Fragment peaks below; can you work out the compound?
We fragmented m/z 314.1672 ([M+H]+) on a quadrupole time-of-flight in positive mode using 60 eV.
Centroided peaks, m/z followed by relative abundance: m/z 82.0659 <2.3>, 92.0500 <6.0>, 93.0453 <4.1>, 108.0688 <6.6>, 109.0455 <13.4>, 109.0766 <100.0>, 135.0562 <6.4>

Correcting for [M+H]+, the parent compound comes out at 314.1672 - 1.0073 = 313.1599 Da.
The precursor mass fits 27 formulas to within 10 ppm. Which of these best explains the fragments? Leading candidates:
C15H21F2N3O2 -0.8 ppm, 100%
C16H25FNO2P -2.5 ppm, 100%
C18H20FN3O +2.8 ppm, 100%
C15H24FN3OS -7.9 ppm, 100%
Fragments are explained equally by C18H20FN3O and C15H21F2N3O2; identified formula C18H20FN3O (+2.8 ppm, RDBE 10).
Reading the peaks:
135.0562 C7H7N2O+, loss of C11H14FN
109.0455 C7H6F+, loss of C11H15N3O; fluorobenzyl
108.0688 C6H8N2+, loss of C12H13FNO
93.0453 C5H5N2+, loss of C13H16FNO
92.0500 C6H6N+, loss of C12H15FN2O
Substructures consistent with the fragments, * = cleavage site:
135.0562 *C(=O)Nc1ccncc1C
108.0688 *Nc1ccncc1C
93.0453 *Nc1ccncc1*
92.0500 *c1ccncc1C
Which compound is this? 3-[1-(4-fluorophenyl)cyclopentyl]-1-(3-methylpyridin-4-yl)urea, C18H20FN3O, SMILES Cc1cnccc1NC(=O)NC1(c2ccc(F)cc2)CCCC1.
